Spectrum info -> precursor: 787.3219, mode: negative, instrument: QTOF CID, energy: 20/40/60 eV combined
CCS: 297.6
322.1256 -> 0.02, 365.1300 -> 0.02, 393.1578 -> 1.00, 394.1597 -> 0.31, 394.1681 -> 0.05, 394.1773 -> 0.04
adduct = [2M-H]-
neutral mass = 394.1641
formula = C21H22N4O4
